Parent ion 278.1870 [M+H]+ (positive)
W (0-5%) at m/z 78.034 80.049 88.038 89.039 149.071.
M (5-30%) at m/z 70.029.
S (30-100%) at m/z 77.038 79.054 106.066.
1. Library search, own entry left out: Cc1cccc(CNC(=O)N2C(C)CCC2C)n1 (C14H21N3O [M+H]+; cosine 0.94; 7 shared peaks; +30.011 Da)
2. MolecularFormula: C15H23N3O2
3. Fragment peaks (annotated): 106.066 C7H8N+; 79.054 C6H7+; 77.038 C6H5+; 70.029 C3H4NO+
4. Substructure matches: urea; pyridine; morpholine
5. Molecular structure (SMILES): CCC1(C)CN(C(=O)NCc2cccc(C)n2)CCO1
6. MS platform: Bruker timsTOF Pro 2
7. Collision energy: 60 eV
8. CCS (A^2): 167.1
